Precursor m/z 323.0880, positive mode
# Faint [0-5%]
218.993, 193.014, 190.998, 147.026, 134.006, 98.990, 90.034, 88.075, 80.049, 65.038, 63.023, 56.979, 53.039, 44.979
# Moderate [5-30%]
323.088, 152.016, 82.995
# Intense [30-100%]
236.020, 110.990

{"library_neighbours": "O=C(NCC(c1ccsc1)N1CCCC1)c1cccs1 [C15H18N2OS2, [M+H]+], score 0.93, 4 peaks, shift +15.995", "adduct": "[M+H]+", "formula": "C15H18N2O2S2", "precursor_ion": "C15H19N2O2S2+", "rdbe": "8", "smiles": "O=C(NCC(c1cccs1)N1CCOCC1)c1cccs1", "instrument": "Orbitrap ID-X, MSn scans merged into one pseudo-MS2", "collision_energy": "NCE 15/20/40/60 merged"}
